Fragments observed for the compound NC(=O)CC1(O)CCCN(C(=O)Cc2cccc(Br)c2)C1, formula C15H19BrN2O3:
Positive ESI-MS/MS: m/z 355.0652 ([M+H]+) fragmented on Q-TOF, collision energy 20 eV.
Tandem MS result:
- ABUNDANT [30-100%]: 141.1028 320.0288 337.0552 355.0652
- LESS ABUNDANT [5-30%]: 96.0816 124.0764 159.1132 292.0333 338.0394
- LOW ABUNDANCE [0-5%]: 82.0664 112.0766 142.0868
